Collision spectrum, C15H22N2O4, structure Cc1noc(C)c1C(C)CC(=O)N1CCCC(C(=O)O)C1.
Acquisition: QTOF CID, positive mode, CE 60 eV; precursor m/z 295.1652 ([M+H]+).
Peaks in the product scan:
strong (>30%): 84.0810 [C5H10N+] 82.0653 [C5H8N+]
medium (5-30%): 124.0767 [C7H10NO+] 112.0757 [C6H10NO+] 80.0496 [C5H6N+] 79.0550 [C6H7+] 77.0386 [C6H5+] 67.0418 [C4H5N+]
weak (<5%): 110.0623 [C6H8NO+] 106.0664 [C7H8N+] 96.0812 [C6H10N+] 94.0653 [C6H8N+] 81.0575 [C5H7N+] 67.0545 [C5H7+]
